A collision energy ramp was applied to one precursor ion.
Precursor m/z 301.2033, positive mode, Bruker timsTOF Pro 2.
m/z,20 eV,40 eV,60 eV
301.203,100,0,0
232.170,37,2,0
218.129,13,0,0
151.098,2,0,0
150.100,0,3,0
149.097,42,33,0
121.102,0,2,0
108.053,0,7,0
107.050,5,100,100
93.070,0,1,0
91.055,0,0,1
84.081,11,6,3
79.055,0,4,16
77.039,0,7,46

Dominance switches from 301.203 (C17H25N4O+) to 107.050 (C7H7O+) across the collision energy range.
{"adduct": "[M+H]+", "fragments": "232.170 C15H22NO+, 149.097 C10H13O+, 107.050 C7H7O+, 84.081 C5H10N+, 79.055 C6H7+, 77.039 C6H5+", "formula": "C17H24N4O", "smiles": "CC(C)Oc1cccc(CN2CCCC2Cn2cncn2)c1"}
